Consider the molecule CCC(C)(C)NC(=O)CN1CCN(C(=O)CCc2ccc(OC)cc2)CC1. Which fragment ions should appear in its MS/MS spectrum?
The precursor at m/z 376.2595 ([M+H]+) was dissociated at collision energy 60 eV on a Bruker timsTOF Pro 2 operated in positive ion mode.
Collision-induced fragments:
big peaks (>30%): 99.092; 121.065. mid-size peaks (5-30%): 70.065; 84.068; 144.114. small peaks (<5%): 77.038; 78.046; 91.054; 135.081.
